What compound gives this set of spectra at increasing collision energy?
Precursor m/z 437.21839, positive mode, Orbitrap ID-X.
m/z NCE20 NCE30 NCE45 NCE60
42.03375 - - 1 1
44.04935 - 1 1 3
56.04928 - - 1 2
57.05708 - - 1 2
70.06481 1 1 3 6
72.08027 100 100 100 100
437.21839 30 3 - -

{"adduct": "[M+H]+", "fragments": "72.08027 C4H10N+", "formula": "C24H28N4O4", "smiles": "COc1ccc2c(c1)CC(C(=O)Nc1ccc(-c3cn[nH]c3)cc1OCCN(C)C)CO2", "name": "chroman 1"}
